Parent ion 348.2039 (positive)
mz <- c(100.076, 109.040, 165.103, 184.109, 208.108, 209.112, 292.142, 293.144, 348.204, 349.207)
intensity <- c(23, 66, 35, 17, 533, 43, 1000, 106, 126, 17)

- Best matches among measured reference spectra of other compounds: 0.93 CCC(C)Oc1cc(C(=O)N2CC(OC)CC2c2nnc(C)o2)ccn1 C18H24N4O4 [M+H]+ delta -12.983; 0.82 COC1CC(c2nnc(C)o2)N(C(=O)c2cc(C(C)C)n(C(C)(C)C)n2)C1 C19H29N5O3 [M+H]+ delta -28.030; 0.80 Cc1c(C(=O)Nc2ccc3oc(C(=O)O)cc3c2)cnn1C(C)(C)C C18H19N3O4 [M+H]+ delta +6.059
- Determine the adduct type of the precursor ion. [M+H]+
- Monoisotopic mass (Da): 347.1957
- Which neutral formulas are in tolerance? C17H25N5O3 (+2.5 ppm), C16H29NO7 (+6.4 ppm), C14H27ClFN7 (-9.9 ppm); 24 CHNOPSFCl formulas within 10 ppm
- Formula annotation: C17H25N5O3
- Formula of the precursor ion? C17H26N5O3+
- Peak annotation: 292.142 C13H18N5O3+; 208.108 C10H14N3O2+; 165.103 C9H13N2O+; 109.040 C5H5N2O+
- Structural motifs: amide, methoxy, pyrrolidine, pyrazole
- Identify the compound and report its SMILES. COC1CC(c2nc(C)no2)N(C(=O)c2cc(C)n(C(C)(C)C)n2)C1
- Instrument: Bruker timsTOF Pro 2
- Energy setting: 20 eV
- CCS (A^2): 183.8
